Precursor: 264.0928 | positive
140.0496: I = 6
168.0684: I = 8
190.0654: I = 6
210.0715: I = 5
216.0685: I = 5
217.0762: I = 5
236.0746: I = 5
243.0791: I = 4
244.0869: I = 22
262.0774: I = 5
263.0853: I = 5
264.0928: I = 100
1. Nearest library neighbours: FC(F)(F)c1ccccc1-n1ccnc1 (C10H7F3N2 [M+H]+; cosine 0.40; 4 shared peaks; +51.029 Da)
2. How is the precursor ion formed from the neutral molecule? [M+H]+
3. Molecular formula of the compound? C16H10FN3
4. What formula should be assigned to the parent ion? C16H11FN3+
5. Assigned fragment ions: 263.0853 C16H10FN3+, 244.0869 C16H10N3+, 243.0791 C16H9N3+, 168.0684 C11H8N2+
6. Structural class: Organoheterocyclic compounds > Indoles and derivatives > Pyridoindoles
7. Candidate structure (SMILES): c1cc(F)ncc1-c1ccc2c(c1)[nH]c1ccncc12
8. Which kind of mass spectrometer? Orbitrap ID-X
9. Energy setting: merged NCE 20/60/75
